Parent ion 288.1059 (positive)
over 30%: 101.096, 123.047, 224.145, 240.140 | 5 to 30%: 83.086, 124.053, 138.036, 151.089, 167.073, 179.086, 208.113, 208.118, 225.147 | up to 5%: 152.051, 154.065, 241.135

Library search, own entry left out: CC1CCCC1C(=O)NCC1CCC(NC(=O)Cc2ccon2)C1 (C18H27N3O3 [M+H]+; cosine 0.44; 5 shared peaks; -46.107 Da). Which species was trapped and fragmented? [M+H]+. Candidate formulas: C13H18FNO3S (-1.8 ppm), C11H18ClN5S (+5.2 ppm), C8H14ClN9O (-8.2 ppm), C9H17F3N3O2P (-8.4 ppm), C16H14FNO3 (+9.9 ppm); 31 CHNOPSFCl formulas within 10 ppm. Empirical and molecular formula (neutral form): C13H18FNO3S. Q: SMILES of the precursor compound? COc1cc(S(=O)(=O)NC2CCCCC2)ccc1F. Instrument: Bruker timsTOF Pro 2. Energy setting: 20 eV. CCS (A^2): 162.8.
